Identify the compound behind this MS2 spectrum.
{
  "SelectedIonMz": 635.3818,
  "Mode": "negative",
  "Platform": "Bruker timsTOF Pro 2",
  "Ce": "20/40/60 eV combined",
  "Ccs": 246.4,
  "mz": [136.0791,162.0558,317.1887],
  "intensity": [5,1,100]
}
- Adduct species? [2M-H]-
- Mass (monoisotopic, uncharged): 318.1943
- Which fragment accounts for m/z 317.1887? C18H25N2O3-
- Which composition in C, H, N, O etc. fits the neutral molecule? C18H26N2O3
- Index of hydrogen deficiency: 7
- Substructure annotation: phenol; urea; benzene ring
- What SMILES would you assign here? CC(NC(=O)NC1CCOC12CCCCC2)c1cccc(O)c1
